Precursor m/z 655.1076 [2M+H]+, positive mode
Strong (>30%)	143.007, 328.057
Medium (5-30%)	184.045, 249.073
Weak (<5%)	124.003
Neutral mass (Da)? 327.0496. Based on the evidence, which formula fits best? C15H15ClFNO2S. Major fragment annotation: 328.057 C15H16ClFNO2S+. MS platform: Bruker timsTOF Pro 2. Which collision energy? stepped 20/40/60 eV. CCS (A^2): 232.2.
